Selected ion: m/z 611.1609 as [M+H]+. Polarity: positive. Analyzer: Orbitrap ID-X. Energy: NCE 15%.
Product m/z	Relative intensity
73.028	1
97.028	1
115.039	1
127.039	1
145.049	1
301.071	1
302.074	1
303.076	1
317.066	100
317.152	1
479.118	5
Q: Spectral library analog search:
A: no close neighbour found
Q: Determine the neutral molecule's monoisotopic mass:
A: 610.1534
Q: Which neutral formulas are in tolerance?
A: C27H30O16 (+0.4 ppm), C17H36ClF4N6O5PS2 (-2.4 ppm), C35H23ClN6O3 (+2.6 ppm), C17H37ClF2N4O11S2 (-3.4 ppm); 506 CHNOPSFCl formulas within 5 ppm
Q: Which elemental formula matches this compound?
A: C27H30O16
Q: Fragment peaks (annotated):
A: 479.118 C22H23O12+, 317.066 C16H13O7+
Q: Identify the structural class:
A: Flavonoids / Flavonoid glycosides
Q: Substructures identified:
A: phenol, alcohol, methoxy, glycoside, benzene ring
Q: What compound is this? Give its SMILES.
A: COc1cc(O)c2c(=O)c(OC3OC(CO)C(O)C(O)C3OC3OCC(O)C(O)C3O)c(-c3ccc(O)c(O)c3)oc2c1
